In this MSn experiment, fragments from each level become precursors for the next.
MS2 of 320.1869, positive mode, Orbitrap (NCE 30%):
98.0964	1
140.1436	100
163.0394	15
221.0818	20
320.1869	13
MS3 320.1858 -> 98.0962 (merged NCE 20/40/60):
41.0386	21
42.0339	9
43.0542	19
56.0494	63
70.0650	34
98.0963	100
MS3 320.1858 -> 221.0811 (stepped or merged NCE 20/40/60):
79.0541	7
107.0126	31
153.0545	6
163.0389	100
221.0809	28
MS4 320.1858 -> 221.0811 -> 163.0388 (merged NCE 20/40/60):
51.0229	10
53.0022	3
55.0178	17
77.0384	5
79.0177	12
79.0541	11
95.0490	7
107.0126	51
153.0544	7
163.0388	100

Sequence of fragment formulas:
C18H26NO4+ -(C12H14O4)-> C6H12N+
C18H26NO4+ -(C6H13N)-> C12H13O4+ -(C3H6O)-> C9H7O3+
1. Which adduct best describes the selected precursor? [M+H]+
2. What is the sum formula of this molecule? C18H25NO4
3. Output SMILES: O(C(=O)c1ccc2c(c1)OCCO2)C(C)CN1CCC(C)CC1
4. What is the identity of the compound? 1-(4-methylpiperidin-1-yl)propan-2-yl 2,3-dihydro-1,4-benzodioxine-6-carboxylate
